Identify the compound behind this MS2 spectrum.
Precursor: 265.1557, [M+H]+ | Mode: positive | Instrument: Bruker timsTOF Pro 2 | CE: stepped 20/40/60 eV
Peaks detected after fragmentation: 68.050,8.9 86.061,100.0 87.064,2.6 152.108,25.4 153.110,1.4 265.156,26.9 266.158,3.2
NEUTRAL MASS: 264.1474
PRECURSOR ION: C14H21N2O3+
FRAGMENTS: 152.108 C9H14NO+, 86.061 C4H8NO+, 68.050 C4H6N+
FORMULA: C14H20N2O3
RDBE: 6
GROUPS: amide; alcohol; secondary amine; benzene ring; pyrrolidine
SMILES: C1C(O)CNC1C(=O)NCCOc1ccc(C)cc1
